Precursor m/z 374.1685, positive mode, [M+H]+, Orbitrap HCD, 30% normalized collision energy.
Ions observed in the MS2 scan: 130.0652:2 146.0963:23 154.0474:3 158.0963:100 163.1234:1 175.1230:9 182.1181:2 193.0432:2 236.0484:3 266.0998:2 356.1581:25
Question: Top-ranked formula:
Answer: C17H22F3N3O3
Question: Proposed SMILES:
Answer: CC(C)(NC(=O)C(F)(F)F)C(=O)N1CCC(O)(Cc2ccccn2)CC1
